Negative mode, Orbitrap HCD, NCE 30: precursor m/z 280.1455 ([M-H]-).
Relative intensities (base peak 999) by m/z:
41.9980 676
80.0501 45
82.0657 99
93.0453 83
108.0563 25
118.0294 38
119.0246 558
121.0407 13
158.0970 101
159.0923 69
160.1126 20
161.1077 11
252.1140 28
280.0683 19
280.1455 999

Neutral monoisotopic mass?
281.1528
Suggest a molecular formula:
C17H19N3O
Write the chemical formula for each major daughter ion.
158.0970 C11H12N-, 119.0246 C6H3N2O-, 41.9980 CNO-
Precursor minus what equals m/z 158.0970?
C6H6N2O
Diagnostic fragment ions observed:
41.9980 = cyanate
Compound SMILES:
c1cc(NC(=O)N2CCCCC2c2ccccc2)ccn1
